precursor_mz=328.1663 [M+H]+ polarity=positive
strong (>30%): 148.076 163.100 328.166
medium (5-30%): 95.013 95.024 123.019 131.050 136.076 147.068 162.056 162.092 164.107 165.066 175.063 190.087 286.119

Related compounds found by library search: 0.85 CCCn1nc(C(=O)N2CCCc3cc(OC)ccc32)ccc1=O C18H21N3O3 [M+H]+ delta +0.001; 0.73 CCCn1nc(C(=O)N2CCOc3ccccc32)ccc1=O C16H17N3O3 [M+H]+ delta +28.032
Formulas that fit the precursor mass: C13H24F3N3OS (-0.6 ppm), C18H21N3O3 (+2.2 ppm), C14H25F3NO2P (+4.7 ppm), C12H26ClN3O5 (+8.9 ppm); 36 CHNOPSFCl formulas within 10 ppm
Assigned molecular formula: C18H21N3O3
Precursor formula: C18H22N3O3+
How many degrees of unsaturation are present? 10
SMILES: CCCn1nc(C(=O)N2CCCc3cccc(OC)c32)ccc1=O
Instrument: Bruker timsTOF Pro 2
Energy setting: 20/40/60 eV combined
Collision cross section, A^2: 173.9
